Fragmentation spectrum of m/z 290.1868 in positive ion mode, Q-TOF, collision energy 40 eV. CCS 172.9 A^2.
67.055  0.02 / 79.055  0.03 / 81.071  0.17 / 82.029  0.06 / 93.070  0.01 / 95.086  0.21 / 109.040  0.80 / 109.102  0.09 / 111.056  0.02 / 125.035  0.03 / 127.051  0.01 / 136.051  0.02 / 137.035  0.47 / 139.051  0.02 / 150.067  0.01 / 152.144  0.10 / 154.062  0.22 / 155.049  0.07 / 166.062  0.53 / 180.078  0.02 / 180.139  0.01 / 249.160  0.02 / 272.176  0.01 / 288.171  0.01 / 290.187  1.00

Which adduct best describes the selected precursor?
[M+H]+
If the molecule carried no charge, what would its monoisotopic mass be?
289.1790
Which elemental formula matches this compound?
C16H23N3O2
Main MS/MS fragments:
166.062 C7H8N3O2+, 137.035 C6H5N2O2+, 109.040 C5H5N2O+
Structure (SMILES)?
n1cnc(C(=O)N2CCC3(CCCCC3)CC2)cc1OC
Identified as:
3-(6-methoxypyrimidine-4-carbonyl)-3-azaspiro[5.5]undecane
